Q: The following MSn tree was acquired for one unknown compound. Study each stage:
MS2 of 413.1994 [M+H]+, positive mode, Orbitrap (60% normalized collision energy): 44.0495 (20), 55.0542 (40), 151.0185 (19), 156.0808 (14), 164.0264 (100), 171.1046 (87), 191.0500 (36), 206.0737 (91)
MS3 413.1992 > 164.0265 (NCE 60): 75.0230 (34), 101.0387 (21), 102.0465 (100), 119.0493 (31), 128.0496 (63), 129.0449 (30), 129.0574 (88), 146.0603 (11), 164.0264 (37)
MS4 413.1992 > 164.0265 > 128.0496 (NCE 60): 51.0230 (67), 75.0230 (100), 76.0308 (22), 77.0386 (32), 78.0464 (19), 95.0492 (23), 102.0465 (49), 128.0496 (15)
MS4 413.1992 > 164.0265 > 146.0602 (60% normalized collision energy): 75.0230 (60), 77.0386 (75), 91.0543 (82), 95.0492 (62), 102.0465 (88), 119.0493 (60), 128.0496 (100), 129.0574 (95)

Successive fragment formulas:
C24H30ClN2O2+ -(C15H23NO2)-> C9H7ClN+ -(ClH)-> C9H6N+
{"formula": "C24H29ClN2O2", "smiles": "CC(C)(Cc1c[nH]c2ccc(Cl)cc12)NCCOc1ccccc1OCC1CC1"}
